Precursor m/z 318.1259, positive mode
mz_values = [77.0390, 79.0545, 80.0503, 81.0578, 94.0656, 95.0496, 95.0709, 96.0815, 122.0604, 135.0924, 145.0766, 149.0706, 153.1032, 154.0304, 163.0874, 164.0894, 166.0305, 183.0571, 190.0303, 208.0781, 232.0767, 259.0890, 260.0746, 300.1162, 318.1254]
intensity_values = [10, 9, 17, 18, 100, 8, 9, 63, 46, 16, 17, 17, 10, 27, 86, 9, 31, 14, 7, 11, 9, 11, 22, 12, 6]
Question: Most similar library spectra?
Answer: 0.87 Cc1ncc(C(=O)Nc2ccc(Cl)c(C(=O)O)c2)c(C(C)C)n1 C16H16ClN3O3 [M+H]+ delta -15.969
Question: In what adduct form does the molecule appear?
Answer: [M+H]+
Question: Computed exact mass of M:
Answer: 317.1176
Question: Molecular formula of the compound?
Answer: C16H16FN3O3
Question: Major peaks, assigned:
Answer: 166.0305 C8H5FNO2+, 154.0304 C7H5FNO2+, 149.0706 C8H9N2O+, 122.0604 C7H8NO+, 94.0656 C6H8N+
Question: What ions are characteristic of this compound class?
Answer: 77.0390 = phenyl
Question: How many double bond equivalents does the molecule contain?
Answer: 10
Question: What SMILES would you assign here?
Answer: Cc1ncc(C(=O)Nc2cc(C(=O)O)ccc2F)c(C(C)C)n1
Question: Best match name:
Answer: 4-fluoro-3-[2-methyl-4-(propan-2-yl)pyrimidine-5-amido]benzoic acid
Question: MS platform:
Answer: Bruker timsTOF Pro 2
Question: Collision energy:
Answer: 40 eV
Question: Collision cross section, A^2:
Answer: 174.7
